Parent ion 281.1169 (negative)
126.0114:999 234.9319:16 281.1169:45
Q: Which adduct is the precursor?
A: [M-H]-
Q: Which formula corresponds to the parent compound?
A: C13H19ClN4O
Q: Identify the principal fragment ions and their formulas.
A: 126.0114 C6H5ClN-
Q: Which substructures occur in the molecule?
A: secondary amine; tertiary amine; urea; benzene ring; piperazine; aryl chloride
Q: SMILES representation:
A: O=C(NCCN1CCNCC1)Nc1ccc(Cl)cc1
Q: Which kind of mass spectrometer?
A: Orbitrap ID-X, MSn scans merged into one pseudo-MS2
Q: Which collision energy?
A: merged NCE 20/30/40/60
